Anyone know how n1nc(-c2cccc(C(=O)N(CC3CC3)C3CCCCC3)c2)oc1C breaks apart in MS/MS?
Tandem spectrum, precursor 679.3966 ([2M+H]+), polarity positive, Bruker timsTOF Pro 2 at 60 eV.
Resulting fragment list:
m/z: 83.0857,120.0787,159.0545,162.0899,187.0511,204.0772,258.1244,286.1536
Relative: 4,17,4,9,100,55,89,20
